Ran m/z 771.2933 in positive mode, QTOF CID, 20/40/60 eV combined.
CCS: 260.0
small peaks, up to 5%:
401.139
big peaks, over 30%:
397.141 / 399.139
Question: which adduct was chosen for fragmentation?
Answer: [2M+Na]+
Question: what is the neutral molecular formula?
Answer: C19H23ClN4O2
